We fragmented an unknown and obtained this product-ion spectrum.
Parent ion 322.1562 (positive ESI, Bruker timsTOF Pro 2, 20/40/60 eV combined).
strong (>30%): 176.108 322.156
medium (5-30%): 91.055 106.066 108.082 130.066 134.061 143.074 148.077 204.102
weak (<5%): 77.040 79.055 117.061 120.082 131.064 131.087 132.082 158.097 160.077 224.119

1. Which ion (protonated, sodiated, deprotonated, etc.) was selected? [M+H]+
2. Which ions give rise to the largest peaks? 204.102 C12H14NO2+; 176.108 C11H14NO+; 148.077 C9H10NO+; 143.074 C10H9N+; 134.061 C8H8NO+; 108.082 C7H10N+; 106.066 C7H8N+; 91.055 C7H7+
3. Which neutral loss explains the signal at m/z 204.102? C7H6N2
4. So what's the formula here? C19H19N3O2
5. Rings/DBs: 12
6. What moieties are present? amide, benzene ring, imidazole
7. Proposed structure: O=C(Nc1cccc(Cn2cnc3ccccc32)c1)C1CCCO1
8. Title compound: N-{3-[(1H-1,3-benzodiazol-1-yl)methyl]phenyl}oxolane-2-carboxamide
